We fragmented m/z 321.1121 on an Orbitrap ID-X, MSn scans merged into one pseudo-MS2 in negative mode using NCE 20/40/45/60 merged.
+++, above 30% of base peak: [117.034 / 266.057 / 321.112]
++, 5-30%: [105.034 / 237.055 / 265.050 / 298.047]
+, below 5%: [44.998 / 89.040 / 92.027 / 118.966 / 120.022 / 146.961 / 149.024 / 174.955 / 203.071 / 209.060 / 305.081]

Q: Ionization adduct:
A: [M-H]-
Q: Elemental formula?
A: C20H18O4
Q: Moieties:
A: phenol; benzene ring; prenyl
Q: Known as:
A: Licoflavone A
Q: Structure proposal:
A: CC(C)=CCc1cc2c(=O)cc(-c3ccc(O)cc3)oc2cc1O
Q: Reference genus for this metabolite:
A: Glycyrrhiza
